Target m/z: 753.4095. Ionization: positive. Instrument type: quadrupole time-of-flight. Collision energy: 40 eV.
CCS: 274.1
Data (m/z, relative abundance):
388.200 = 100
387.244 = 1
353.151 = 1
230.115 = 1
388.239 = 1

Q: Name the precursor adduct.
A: [2M+Na]+
Q: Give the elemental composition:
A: C22H27N3O2
Q: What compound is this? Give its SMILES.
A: c1cccc(C=C(C)CN2CCC(Oc3ccnc(CNC(C)=O)c3)C2)c1
Q: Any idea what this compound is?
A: N-[(4-{[1-(2-methyl-3-phenylprop-2-en-1-yl)pyrrolidin-3-yl]oxy}pyridin-2-yl)methyl]acetamide
